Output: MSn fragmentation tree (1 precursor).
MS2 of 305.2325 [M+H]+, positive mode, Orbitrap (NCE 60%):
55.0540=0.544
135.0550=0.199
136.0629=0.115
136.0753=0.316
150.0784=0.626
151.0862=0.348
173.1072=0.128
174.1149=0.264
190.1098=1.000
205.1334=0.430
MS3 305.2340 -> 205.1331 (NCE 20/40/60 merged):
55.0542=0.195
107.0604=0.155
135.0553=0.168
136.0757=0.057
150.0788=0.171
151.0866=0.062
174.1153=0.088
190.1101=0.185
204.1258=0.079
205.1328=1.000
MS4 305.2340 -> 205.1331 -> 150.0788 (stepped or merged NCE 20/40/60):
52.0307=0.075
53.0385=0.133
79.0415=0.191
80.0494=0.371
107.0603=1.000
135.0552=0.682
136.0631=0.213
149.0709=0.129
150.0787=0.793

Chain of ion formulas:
C17H29N4O+ -(C5H12N2)-> C12H17N2O+ -(C4H7)-> C8H10N2O+
Give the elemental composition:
C17H28N4O
Identify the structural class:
Organoheterocyclic compounds > Piperidines > Phenylpiperidines
SMILES:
COc1cc(N2CCC(N3CCN(C)CC3)CC2)ccc1N
